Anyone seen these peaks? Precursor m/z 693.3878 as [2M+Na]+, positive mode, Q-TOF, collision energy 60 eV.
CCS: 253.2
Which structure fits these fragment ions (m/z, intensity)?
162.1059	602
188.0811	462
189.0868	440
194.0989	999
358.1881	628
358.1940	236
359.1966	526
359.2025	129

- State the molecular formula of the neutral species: C18H26FN3O2
- Structural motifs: amide, secondary amine, tertiary amine, benzene ring, piperidine, morpholine, aryl fluoride
- Propose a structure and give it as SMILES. CNC1CCCN(C(=O)C(c2ccccc2F)N2CCOCC2)C1
